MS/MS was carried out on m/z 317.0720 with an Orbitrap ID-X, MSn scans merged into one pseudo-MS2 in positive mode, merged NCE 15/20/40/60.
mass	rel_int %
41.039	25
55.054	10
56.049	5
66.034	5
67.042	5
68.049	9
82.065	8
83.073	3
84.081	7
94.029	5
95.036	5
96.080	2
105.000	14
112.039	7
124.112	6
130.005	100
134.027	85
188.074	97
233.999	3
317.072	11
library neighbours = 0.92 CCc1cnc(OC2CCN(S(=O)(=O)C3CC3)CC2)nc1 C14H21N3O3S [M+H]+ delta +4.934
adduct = [M+H]+
candidate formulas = C12H17N2O4PS (+0.2 ppm), C13H17ClN2O3S (-0.4 ppm), C9H7F3N8O2 (+1.0 ppm), C10H20O7S2 (-1.0 ppm), C13H15Cl2FN4 (-3.3 ppm); 39 CHNOPSFCl formulas within 5 ppm
formula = C13H17ClN2O3S
fragments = 188.074 C8H14NO2S+, 134.027 C4H8NO2S+, 130.005 C5H5ClNO+
groups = sulfonamide; pyridine; piperidine; aryl chloride
smiles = O=S(=O)(C1CC1)N1CCC(Oc2ccncc2Cl)CC1
